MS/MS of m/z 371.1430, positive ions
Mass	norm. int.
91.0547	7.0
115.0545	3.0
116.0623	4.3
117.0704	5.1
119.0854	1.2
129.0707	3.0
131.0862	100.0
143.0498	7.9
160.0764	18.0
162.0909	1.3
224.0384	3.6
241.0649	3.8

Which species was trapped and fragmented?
[M+H]+
Possible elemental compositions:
C20H22N2O3S (+1.6 ppm), C12H18N8O6 (+2.1 ppm), C17H21ClF2N4O (-4.0 ppm), C11H27N6O2PS2 (-4.7 ppm), C25H22OS (-9.2 ppm); 105 CHNOPSFCl formulas within 10 ppm
Formula:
C20H22N2O3S
Key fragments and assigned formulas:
224.0384 C10H10NO3S+, 160.0764 C10H10NO+, 143.0498 C10H7O+, 131.0862 C10H11+, 117.0704 C9H9+, 116.0623 C9H8+, 115.0545 C9H7+, 91.0547 C7H7+
Annotated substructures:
amide; sulfonamide; benzene ring
Elucidated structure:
Cc1cccc2c1CCC2NC(=O)c1cc2c(c(S(N)(=O)=O)c1)CCC2
Can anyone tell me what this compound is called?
N-(4-methyl-2,3-dihydro-1H-inden-1-yl)-7-sulfamoyl-2,3-dihydro-1H-indene-5-carboxamide
Which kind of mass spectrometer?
Bruker timsTOF Pro 2
Which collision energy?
40 eV
Collision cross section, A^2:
195.5
